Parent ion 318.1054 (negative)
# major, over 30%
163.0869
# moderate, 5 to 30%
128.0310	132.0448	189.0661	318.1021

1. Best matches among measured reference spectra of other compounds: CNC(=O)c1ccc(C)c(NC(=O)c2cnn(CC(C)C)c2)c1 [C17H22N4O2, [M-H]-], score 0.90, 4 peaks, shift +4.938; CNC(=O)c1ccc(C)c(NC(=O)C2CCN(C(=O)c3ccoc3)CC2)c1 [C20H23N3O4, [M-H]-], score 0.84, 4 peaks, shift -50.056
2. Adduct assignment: [M-H]-
3. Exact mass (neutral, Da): 319.1132
4. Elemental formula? C16H15F2N3O2
5. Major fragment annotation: 189.0661 C10H9N2O2-, 163.0869 C9H11N2O-, 132.0448 C8H6NO-, 128.0310 C6H4F2N-
6. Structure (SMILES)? c1(NC(=O)Nc2c(F)cccc2F)ccc(CC(=O)NC)cc1
7. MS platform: Orbitrap ID-X
8. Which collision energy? NCE 15%
